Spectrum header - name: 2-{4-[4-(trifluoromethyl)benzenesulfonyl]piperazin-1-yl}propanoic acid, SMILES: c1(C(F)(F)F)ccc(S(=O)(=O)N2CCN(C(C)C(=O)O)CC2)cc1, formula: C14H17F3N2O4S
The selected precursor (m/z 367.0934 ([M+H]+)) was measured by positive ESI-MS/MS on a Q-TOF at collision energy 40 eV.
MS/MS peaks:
Large (above 30% of base peak): [113.1081	321.0884]
Medium (5-30%): [97.0768	111.0925	112.1001]
Small (below 5%): [84.0814	99.0925]
Collision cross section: 180.5
